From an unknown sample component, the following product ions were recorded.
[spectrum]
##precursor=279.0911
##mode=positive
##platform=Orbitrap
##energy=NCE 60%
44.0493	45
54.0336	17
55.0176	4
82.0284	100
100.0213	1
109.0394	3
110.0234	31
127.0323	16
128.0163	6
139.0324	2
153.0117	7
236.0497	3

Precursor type [M+H]+; M(neutral) = 279.0911 - 1.0073 = 278.0838 Da.
The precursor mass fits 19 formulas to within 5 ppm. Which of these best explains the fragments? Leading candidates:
C12H14N4O2S +0.3 ppm, 100%
C11H16ClFN2O3 +1.7 ppm, 95%
C10H16FN2O4P +2.3 ppm, 95%
C9H15FN4O3S -3.8 ppm, 100%
C9H12F2N4O4 +4.2 ppm, 85%
Tied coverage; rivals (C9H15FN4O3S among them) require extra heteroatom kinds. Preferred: C12H14N4O2S, +0.3 ppm, RDBE 8.
Explained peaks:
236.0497 C10H10N3O2S+, loss of C2H5N
153.0117 C6H5N2OS+, loss of C6H10N2O
127.0323 C5H7N2S+, loss of C7H8N2O2
110.0234 C5H4NO2+, loss of C7H11N3S
82.0284 C4H4NO+, loss of C8H11N3OS
54.0336 C3H4N+, loss of C9H11N3O2S
44.0493 C2H6N+, loss of C10H9N3O2S
Explained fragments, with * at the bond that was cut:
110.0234 *C(=O)c1cc(C)no1
82.0284 *c1cc(C)no1
Solution: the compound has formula C12H14N4O2S and SMILES Cc1cc(C(=O)Nc2nc3c(s2)CN(C)CC3)on1.
